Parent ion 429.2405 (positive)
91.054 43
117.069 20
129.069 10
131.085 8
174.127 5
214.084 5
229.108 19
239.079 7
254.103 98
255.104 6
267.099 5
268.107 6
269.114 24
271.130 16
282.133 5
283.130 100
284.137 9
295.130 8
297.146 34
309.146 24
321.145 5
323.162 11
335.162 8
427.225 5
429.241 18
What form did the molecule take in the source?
[M+H]+
What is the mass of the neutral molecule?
428.2325
Determine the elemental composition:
C25H28N6O
Hallmark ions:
91.054 = benzyl/tropylium
Groups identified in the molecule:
methoxy; aniline nitrogen; benzene ring; piperidine; pyrazole; pyrimidine
Enter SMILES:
COc1ccc(Nc2nc(N3CCC(Cc4ccccc4)CC3)nc3c2cnn3C)cc1
Which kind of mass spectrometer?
Orbitrap ID-X
Which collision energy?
NCE 60
